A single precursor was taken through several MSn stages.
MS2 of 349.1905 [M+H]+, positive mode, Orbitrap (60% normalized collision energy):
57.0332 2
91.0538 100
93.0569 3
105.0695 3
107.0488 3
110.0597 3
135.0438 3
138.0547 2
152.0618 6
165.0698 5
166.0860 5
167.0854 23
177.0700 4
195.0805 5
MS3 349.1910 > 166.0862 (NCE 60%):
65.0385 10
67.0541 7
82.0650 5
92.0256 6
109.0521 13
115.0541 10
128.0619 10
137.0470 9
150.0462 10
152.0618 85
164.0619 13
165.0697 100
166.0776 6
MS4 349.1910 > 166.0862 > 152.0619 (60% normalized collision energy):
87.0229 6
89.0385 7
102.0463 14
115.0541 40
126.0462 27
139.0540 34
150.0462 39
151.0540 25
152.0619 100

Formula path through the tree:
C22H25N2O2+ -(C13H13N)-> C9H12NO2+
1. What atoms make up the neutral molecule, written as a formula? C22H24N2O2
2. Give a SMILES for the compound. O(CC)c1cccc(CNCc2ccccn2)c1OCc1ccccc1
